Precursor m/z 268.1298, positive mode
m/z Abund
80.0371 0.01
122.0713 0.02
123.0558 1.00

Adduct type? [M+H]+. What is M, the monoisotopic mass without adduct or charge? 267.1219. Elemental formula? C12H17N3O4. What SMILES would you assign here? Cc1cc(C(=O)N2CCOCC2CC(=O)O)nn1C. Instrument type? Bruker timsTOF Pro 2. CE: 60 eV. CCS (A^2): 157.6.
